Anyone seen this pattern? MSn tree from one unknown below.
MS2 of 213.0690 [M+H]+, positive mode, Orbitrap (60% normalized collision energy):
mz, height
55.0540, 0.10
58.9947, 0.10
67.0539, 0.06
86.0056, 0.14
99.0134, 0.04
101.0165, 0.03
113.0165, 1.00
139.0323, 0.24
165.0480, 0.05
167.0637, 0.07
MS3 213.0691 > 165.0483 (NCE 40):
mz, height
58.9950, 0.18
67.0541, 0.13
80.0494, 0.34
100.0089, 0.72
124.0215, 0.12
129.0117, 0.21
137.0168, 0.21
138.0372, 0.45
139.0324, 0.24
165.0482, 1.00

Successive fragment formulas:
C9H13N2O2S+ -(CH4O2)-> C8H9N2S+
{"formula": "C9H12N2O2S", "name": "1-(1,3-thiazol-2-yl)piperidine-4-carboxylic Acid", "smiles": "O=C(O)C1CCN(c2nccs2)CC1"}
